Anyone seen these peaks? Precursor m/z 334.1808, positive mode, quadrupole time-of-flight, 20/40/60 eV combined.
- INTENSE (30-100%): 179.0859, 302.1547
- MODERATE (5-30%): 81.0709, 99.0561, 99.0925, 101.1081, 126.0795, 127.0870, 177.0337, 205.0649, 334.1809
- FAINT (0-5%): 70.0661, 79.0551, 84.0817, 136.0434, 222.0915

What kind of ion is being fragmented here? [M+H]+. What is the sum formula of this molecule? C14H27N3O4S. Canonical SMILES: COC1(C(C)NC(=O)N2CCCN(S(C)(=O)=O)CC2)CCC1.
